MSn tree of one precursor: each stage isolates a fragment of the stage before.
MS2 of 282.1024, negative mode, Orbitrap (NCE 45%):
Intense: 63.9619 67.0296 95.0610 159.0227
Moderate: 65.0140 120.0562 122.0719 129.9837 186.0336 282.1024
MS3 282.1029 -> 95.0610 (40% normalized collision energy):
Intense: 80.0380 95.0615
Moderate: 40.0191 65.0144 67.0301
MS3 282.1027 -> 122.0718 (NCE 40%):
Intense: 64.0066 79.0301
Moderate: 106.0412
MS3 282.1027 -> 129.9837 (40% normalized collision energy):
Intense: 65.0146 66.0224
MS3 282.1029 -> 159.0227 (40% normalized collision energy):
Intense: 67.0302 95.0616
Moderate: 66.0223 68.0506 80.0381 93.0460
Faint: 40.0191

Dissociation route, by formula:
C11H16N5O2S- -(C6H9N3O2S)-> C5H7N2-
C11H16N5O2S- -(C5H8N2O2S)-> C6H8N3-
C11H16N5O2S- -(C6H9N3)-> C5H7N2O2S-
1. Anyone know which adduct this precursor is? [M-H]-
2. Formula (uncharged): C11H17N5O2S
3. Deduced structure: CCn1cc(S(=O)(=O)Nc2c(C)c(C)nn2C)cn1
